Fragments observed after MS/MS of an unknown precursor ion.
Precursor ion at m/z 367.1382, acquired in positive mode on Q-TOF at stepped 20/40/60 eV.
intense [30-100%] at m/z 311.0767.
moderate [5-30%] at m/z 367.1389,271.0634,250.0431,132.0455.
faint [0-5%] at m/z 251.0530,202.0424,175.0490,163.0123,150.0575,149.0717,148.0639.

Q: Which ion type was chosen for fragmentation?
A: [M+H]+
Q: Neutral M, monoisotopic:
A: 366.1304
Q: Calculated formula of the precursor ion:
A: C17H18F3N4O2+
Q: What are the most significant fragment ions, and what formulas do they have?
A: 311.0767 C13H10F3N4O2+; 271.0634 C13H8FN4O2+; 175.0490 C9H7N2O2+; 163.0123 C5H2F3N2O+
Q: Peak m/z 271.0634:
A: C13H8FN4O2+
Q: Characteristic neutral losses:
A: C4H8 (butene) to 311.0767
Q: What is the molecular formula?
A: C17H17F3N4O2
Q: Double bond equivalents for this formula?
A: 10
Q: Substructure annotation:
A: amide; benzene ring; pyrazole; trifluoromethyl
Q: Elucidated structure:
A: n1(C(C)(C)C)ncc(C(=O)Nc2ccc3oc(C)nc3c2)c1C(F)(F)F
